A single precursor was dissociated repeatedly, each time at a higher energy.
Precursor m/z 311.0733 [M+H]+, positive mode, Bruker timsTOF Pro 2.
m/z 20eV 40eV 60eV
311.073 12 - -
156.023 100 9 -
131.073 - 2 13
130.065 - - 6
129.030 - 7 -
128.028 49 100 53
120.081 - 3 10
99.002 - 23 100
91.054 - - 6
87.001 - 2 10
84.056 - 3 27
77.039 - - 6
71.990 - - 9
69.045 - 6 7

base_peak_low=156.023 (C5H6N3OS+); base_peak_high=99.002 (C3H3N2S+)
{"fragments": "156.023 C5H6N3OS+; 131.073 C9H9N+; 128.028 C4H6N3S+; 99.002 C3H3N2S+; 84.056 C3H6N3+", "formula": "C13H15ClN4OS", "smiles": "Cc1cc(C)c(NC(=O)CSc2nnc(C)[nH]2)c(Cl)c1"}
